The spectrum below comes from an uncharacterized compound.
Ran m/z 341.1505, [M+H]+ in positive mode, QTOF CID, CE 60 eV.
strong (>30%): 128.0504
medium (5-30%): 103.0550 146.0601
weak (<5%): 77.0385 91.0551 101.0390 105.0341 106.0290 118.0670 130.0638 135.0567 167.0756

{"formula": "C19H20N2O4", "smiles": "c1cc(C(=O)N2CC(c3ccccc3)OCC2(C)C)cnc1C(=O)O"}
